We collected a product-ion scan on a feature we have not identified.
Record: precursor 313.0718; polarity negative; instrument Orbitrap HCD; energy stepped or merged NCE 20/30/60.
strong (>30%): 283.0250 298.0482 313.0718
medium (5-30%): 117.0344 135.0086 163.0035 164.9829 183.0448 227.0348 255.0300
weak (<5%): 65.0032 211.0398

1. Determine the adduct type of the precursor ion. [M-H]-
2. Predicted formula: C17H14O6
3. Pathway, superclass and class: Shikimates and Phenylpropanoids / Flavonoids / Flavones
4. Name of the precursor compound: Pectolinarigenin
5. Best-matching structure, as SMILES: O=c1cc(-c2ccc(OC)cc2)oc2cc(O)c(OC)c(O)c12
6. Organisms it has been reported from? Cirsium japonicum, Millingtonia hortensis, Schkuhria pinnata and 35 more
